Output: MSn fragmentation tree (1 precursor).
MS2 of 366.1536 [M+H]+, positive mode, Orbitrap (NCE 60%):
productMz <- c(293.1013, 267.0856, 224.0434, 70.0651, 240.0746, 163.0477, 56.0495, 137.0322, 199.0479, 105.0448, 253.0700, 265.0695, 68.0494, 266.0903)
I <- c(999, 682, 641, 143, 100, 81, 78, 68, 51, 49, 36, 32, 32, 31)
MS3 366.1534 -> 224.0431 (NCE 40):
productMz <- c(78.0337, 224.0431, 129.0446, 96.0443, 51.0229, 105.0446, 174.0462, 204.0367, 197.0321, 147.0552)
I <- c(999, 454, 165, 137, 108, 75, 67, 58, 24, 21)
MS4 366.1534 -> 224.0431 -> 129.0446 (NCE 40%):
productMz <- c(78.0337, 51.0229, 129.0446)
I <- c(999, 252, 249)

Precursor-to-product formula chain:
C17H19F3N5O+ -(C7H14N2O)-> C10H5F3N3+
Q: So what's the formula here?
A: C17H18F3N5O
Q: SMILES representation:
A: FC(F)(F)c1cc(N2CCN(C3COC3)CC2)nc(-c2cccnc2)n1
